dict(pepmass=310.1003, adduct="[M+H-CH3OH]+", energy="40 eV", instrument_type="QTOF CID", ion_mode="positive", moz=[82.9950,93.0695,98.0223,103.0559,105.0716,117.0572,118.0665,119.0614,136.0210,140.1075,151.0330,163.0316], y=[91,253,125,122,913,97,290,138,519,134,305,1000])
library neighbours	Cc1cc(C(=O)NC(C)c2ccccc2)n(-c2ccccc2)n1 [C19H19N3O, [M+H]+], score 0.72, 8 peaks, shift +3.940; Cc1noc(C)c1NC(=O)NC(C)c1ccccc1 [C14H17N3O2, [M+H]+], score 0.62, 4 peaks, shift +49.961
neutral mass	341.1198
candidate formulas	C15H17F2N3O4 (+1.5 ppm), C18H19N3O2S (-1.6 ppm), C11H16FN9OS (+2.9 ppm), C13H14F3N7O (-5.7 ppm), C13H25ClNO5P (+9.8 ppm); 63 CHNOPSFCl formulas within 10 ppm
formula	C18H19N3O2S
smiles	COCc1ccccc1CNC(=O)Cn1ccc(-c2ccsc2)n1
